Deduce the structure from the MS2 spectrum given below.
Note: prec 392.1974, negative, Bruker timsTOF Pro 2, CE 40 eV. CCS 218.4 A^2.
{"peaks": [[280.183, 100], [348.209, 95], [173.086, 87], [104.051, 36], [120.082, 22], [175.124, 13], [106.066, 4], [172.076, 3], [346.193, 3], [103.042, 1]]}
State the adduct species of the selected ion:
[M-H]-
Exact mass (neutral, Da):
393.2052
Precursor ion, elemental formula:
C23H26N3O3-
Losses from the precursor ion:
CO2 (carbon dioxide) to 348.209
What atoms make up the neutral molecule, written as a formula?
C23H27N3O3
Functional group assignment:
carboxylic acid; amide; tertiary amine; aniline nitrogen; benzene ring; piperazine
2D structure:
Cc1cccc(N2CCN(Cc3ccc(NC(=O)C4(C(=O)O)CC4)cc3)CC2)c1
